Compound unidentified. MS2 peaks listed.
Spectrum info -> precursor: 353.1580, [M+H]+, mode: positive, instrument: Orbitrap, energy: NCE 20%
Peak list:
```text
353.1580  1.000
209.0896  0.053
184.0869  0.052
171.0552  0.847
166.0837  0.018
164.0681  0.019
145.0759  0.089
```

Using [M+H]+, the arithmetic 353.1580 - 1.0073 gives 352.1507 Da for M.
formula_candidates=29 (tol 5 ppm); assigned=C17H19F3N4O; error=-1.1 ppm; rdbe=9
Major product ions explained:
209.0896 C8H12F3N2O+, loss of C9H8N2
184.0869 C11H10N3+, loss of C6H10F3NO
171.0552 C10H7N2O+, loss of C7H13F3N2
145.0759 C9H9N2+, loss of C8H11F3N2O
Rough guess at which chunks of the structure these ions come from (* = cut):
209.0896 *C(=O)NCC1CCN(CC(F)(F)F)C1
171.0552 *C(=O)c1cncn1-c1ccccc1
145.0759 *c1cncn1-c1ccccc1
Correct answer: C1C(CNC(=O)c2cncn2-c2ccccc2)CCN1CC(F)(F)F with formula C17H19F3N4O
